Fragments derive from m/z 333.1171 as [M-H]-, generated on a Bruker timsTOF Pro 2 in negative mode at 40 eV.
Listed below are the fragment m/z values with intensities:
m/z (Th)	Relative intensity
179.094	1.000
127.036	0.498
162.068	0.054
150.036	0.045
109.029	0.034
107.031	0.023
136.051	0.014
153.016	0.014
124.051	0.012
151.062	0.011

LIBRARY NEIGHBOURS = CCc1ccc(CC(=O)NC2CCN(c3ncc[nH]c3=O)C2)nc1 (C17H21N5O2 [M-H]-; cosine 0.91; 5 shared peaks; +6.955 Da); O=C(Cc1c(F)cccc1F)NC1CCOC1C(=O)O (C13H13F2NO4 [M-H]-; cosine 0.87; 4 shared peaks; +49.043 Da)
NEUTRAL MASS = 334.1241
CANDIDATE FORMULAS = C11H22N6O2S2 (-0.6 ppm), C16H16F2N4O2 (+0.7 ppm), C16H19FN4OS (-5.9 ppm), C10H19ClN8O3 (-7.4 ppm), C9H21F2N4O5P (+7.8 ppm); 67 CHNOPSFCl formulas within 10 ppm
FORMULA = C16H16F2N4O2
FRAGMENTS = 179.094 C8H11N4O-, 150.036 C8H5FNO-, 127.036 C7H5F2-
GROUPS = amide; benzene ring; pyrrolidine; aryl fluoride
SMILES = c1ccc(CC(=O)NC2CCN(c3ncc[nH]c3=O)C2)c(F)c1F
NAME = 2-(2,3-difluorophenyl)-N-[1-(3-oxo-3,4-dihydropyrazin-2-yl)pyrrolidin-3-yl]acetamide
